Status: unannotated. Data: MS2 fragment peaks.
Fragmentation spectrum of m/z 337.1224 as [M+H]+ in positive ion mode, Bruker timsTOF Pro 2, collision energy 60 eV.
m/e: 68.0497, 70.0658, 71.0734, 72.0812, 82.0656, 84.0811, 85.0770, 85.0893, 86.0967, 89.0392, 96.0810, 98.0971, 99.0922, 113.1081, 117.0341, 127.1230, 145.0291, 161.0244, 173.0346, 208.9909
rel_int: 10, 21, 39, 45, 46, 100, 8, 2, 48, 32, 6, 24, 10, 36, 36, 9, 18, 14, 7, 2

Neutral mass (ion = [M+H]+): 337.1224 - 1.0073 = 336.1151 Da.
With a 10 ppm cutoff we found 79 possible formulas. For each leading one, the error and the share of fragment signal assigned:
C15H18FN4O2P -0.1 ppm, 100%
C14H14F2N6O2 +1.5 ppm, 100%
C16H20N2O4S +2.2 ppm, 100%
Although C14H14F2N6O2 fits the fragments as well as C16H20N2O4S does, the formula is C16H20N2O4S (+2.2 ppm, RDBE 8).
Reading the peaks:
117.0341 C8H5O+, loss of C8H16N2O3S
113.1081 C6H13N2+, loss of C10H8O4S
86.0967 C5H12N+, loss of C11H9NO4S
84.0811 C5H10N+, loss of C11H11NO4S
82.0656 C5H8N+, loss of C11H13NO4S
72.0812 C4H10N+, loss of C12H11NO4S
71.0734 C4H9N+, loss of C12H12NO4S
Which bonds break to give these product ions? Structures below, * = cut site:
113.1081 *CN1CCCN(*)CC1
Pretty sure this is CCN1CCCN(S(=O)(=O)c2ccc3oc(=O)ccc3c2)CC1 - formula checks out as C16H20N2O4S.
